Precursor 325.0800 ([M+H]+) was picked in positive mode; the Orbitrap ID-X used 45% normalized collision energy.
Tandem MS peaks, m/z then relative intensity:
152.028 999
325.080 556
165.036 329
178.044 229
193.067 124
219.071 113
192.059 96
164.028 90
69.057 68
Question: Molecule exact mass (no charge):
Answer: 324.0715
Question: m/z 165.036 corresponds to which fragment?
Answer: C7H7N3S+
Question: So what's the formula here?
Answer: C13H16N4O2S2
Question: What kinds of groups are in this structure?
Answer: aniline nitrogen, sulfonamide, piperazine, thiophene, pyrimidine
Question: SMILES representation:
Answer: O=S(=O)(C1CC1)N1CCN(c2ncnc3sccc23)CC1
